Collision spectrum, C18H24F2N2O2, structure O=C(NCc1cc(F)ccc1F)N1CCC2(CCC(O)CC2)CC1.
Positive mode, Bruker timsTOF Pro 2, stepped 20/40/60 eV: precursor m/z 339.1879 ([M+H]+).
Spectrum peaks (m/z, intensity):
big peaks, 30-100% at m/z 339.1880; 170.1550.
mid-size peaks, 5-30% at m/z 196.1342; 178.1237; 127.0363.
small peaks, 0-5% at m/z 197.1312; 107.0863; 93.0705; 91.0549; 79.0549; 77.0394.
Collision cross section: 184.5
